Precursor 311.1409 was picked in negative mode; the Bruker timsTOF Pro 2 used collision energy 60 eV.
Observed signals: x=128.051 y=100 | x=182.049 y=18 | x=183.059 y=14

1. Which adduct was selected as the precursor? [M-H]-
2. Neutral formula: C18H20N2O3
3. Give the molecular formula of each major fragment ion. 182.049 C11H6N2O-; 128.051 C9H6N-
4. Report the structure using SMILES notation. O=C(O)CN(C(=O)c1cccc2cccnc12)C1CCCCC1
5. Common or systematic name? 2-[N-cyclohexyl-1-(quinolin-8-yl)formamido]acetic acid
